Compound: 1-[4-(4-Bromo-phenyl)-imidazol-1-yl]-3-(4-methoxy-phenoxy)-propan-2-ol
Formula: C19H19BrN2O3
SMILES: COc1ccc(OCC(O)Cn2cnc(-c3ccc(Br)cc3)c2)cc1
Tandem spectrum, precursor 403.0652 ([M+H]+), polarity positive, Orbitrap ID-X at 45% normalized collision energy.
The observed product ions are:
strong (>30%): 235.994 [C10H9BrN2+]
medium (5-30%): 263.017 [C12H12BrN2+] 222.986 [C9H8BrN2+] 234.986 [C10H8BrN2+]
weak (<5%): 135.080 [C9H11O+] 144.068 [C9H8N2+] 279.013 [C12H12BrN2O+] 123.044 [C7H7O2+] 137.059 [C8H9O2+] 105.069 [C8H9+] 163.075 [C10H11O2+] 267.984
